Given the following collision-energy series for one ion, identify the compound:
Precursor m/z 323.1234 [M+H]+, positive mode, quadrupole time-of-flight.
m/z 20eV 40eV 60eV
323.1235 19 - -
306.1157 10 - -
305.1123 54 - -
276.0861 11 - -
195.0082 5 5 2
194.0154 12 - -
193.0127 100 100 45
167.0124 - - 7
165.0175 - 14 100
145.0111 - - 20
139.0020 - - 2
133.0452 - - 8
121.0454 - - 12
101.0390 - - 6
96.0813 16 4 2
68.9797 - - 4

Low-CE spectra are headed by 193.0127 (C10H6FOS+); high-CE spectra are headed by 165.0175 (C9H6FS+).
{"fragments": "305.1123 C16H18FN2OS+, 276.0861 C15H15FNOS+, 193.0127 C10H6FOS+, 165.0175 C9H6FS+, 145.0111 C9H5S+, 96.0813 C6H10N+", "formula": "C16H19FN2O2S", "smiles": "Cc1c(C(=O)N2CCC(O)(CN)CC2)sc2cc(F)ccc12"}
